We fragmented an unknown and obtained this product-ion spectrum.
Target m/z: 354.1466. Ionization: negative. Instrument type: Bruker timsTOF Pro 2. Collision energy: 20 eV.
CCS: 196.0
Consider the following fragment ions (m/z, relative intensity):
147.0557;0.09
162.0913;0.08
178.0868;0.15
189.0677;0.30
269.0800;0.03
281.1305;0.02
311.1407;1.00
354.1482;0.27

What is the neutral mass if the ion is [M-H]-? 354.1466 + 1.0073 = 355.1539 Da.
Formula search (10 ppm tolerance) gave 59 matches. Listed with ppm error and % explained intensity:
C12H21N9O2S 0.0 ppm, 98%
C16H22FN3O5 -1.3 ppm, 98%
C19H21N3O4 +1.9 ppm, 100%
Rather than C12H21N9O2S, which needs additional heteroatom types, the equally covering C19H21N3O4 is selected (+1.9 ppm, RDBE 11).
Fragment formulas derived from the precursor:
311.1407 C18H19N2O3-, loss of isocyanic acid (CHNO)
189.0677 C10H9N2O2-, loss of C9H11NO2
178.0868 C10H12NO2-, loss of C9H8N2O2
162.0913 C10H12NO-, loss of C9H8N2O3
147.0557 C8H7N2O-, loss of C11H13NO3
Note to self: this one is C#CC(NC(=O)Cc1nnc(-c2ccccc2OC)o1)C1CCOCC1, C19H21N3O4.
